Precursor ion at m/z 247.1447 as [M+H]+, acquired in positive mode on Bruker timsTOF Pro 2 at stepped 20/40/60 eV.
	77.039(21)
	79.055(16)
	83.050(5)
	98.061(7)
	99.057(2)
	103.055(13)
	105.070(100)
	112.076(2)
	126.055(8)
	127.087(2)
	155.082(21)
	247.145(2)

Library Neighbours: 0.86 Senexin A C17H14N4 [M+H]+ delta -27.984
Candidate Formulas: C11H19FN2O3 (-2.2 ppm), C14H18N2O2 (+2.4 ppm), C9H19ClN6 (+5.9 ppm); 8 CHNOPSFCl formulas within 10 ppm
Formula: C14H18N2O2
Precursor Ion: C14H19N2O2+
Fragments: 155.082 C7H11N2O2+; 105.070 C8H9+; 77.039 C6H5+
Rdbe: 7
Smiles: c1ccc(C)cc1CN1C(=O)NC(C)C(C)C1=O
